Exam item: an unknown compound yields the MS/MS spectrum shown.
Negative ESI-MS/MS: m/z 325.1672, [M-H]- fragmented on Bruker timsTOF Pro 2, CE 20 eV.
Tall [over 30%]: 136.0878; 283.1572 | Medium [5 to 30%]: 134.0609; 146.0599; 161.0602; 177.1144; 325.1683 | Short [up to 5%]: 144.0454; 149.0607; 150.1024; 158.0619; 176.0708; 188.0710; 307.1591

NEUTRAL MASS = 326.1743
FORMULA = C18H22N4O2
RDBE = 10
SMILES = CC(C)c1nccc(NCCN2Cc3ccccc3OCC2=O)n1
